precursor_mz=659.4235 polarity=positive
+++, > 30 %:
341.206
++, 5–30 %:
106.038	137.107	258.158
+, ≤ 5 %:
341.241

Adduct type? [2M+Na]+
Provide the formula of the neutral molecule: C16H26N6O
Major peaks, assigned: 341.206 C16H26N6NaO+, 258.158 C13H21N3NaO+, 137.107 C8H13N2+, 106.038 C3H5N3Na+
Give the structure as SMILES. COC1CC(c2nncn2C)N(Cc2cnn(CC(C)C)c2)C1
MS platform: Bruker timsTOF Pro 2
CE: 60 eV
CCS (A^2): 254.1
